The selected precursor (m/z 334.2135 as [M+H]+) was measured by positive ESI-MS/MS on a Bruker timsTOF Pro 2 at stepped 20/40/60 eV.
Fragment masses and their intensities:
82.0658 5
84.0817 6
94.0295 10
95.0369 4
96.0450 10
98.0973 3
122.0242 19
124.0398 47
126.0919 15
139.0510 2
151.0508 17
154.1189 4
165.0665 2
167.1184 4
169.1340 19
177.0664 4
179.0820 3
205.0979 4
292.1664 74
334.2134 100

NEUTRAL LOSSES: C3H6 (propene) to 292.1664
FORMULA: C18H27N3O3
NAME: 4-[(2R,3R)-2-methyl-1-[5-(propan-2-yloxy)pyridine-3-carbonyl]pyrrolidin-3-yl]morpholine
SMILES: C1CN(C2CCN(C(=O)c3cncc(OC(C)C)c3)C2C)CCO1
